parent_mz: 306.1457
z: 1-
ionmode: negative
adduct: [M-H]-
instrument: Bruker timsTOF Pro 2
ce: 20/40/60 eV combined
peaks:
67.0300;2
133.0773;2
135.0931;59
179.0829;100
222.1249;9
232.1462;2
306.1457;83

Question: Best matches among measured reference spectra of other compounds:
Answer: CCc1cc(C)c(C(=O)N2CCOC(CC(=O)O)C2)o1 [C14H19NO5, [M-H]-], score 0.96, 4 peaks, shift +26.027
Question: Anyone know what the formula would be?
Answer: C15H21N3O4
Question: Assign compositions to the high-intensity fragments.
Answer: 222.1249 C11H16N3O2-, 179.0829 C9H11N2O2-, 135.0931 C8H11N2-
Question: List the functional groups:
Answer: carboxylic acid, amide, morpholine, pyrazole
Question: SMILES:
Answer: O=C(O)CC1CN(C(=O)c2ccn(C3CCCC3)n2)CCO1
